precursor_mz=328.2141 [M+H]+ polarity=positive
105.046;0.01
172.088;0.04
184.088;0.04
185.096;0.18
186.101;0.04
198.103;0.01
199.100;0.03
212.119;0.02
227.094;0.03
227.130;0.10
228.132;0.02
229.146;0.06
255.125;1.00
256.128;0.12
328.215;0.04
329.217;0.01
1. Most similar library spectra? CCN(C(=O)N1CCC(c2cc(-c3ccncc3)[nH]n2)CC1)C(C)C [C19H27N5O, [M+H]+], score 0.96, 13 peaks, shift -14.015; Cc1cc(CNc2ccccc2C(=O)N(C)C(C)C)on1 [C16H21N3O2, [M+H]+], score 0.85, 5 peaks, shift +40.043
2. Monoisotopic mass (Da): 327.2059
3. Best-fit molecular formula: C18H25N5O
4. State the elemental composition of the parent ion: C18H26N5O+
5. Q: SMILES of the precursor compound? CC(C)N(C)C(=O)N1CCC(c2cc(-c3ccncc3)[nH]n2)CC1
6. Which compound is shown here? N-methyl-N-(propan-2-yl)-4-[5-(pyridin-4-yl)-1H-pyrazol-3-yl]piperidine-1-carboxamide
7. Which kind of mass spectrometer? Bruker timsTOF Pro 2
8. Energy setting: 40 eV
9. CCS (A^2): 189.2
